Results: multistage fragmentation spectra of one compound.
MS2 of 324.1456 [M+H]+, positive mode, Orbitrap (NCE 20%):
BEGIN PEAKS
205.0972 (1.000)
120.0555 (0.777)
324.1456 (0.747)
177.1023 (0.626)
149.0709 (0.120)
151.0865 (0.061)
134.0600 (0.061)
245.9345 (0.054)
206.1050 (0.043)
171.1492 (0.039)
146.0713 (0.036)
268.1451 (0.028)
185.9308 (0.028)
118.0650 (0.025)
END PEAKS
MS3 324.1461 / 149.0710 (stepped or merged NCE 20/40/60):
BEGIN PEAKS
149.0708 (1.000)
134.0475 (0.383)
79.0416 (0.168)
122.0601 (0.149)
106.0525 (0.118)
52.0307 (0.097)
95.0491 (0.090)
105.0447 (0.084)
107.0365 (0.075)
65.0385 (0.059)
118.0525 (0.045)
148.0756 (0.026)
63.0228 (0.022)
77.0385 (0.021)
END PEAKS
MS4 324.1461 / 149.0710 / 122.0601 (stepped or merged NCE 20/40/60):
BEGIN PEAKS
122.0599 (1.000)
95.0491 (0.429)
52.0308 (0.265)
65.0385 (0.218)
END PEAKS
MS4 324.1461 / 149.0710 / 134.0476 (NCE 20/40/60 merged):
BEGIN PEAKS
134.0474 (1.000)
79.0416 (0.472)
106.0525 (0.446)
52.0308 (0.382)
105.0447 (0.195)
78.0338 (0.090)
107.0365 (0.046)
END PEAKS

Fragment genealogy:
C17H18N5O2+, minus C9H9N3O gives C8H9N2O+, minus CHN gives C7H8NO+
C17H18N5O2+, minus C9H9N3O gives C8H9N2O+, minus CH3 gives C7H6N2O+
Question: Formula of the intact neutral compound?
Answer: C17H17N5O2
Question: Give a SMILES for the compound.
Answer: COc1cccc(C=NNC(=O)C(C)n2nnc3ccccc32)c1
